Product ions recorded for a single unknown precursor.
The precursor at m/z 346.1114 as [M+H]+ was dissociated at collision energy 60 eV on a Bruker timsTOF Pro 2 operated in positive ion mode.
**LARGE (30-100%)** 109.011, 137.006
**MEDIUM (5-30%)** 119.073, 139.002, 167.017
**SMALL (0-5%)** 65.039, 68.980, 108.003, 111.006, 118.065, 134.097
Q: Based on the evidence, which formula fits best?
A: C18H19NO4S
Q: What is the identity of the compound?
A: 2-(N-methyl-1-{4H,6H,7H-thieno[3,2-c]pyran-2-yl}formamido)-3-phenylpropanoic acid
Q: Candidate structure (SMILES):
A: CN(C(=O)c1cc2c(s1)CCOC2)C(Cc1ccccc1)C(=O)O
